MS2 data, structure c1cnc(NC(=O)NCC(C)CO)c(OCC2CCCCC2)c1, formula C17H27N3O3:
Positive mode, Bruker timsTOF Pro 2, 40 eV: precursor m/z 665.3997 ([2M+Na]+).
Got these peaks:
112.073 / 2; 229.132 / 17; 255.110 / 4; 344.195 / 100
CCS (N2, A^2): 264.4
